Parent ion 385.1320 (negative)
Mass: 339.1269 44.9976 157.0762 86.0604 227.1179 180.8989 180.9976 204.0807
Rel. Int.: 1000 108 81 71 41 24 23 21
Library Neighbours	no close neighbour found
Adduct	[M+HCOO]-
Neutral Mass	340.1342
Formula	C20H21ClN2O
Fragments	339.1269 C20H20ClN2O-, 227.1179 C14H15N2O-, 86.0604 C4H8NO-
Neutral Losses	CH2O2 (formic acid from the adduct) to 339.1269
Smiles	CC(C)C(=O)NCC(c1ccccc1Cl)c1c[nH]c2ccccc12
Name	N-[2-(2-chlorophenyl)-2-(1H-indol-3-yl)ethyl]-2-methylpropanamide
Instrument	Orbitrap ID-X
Collision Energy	NCE 15/20/60 merged
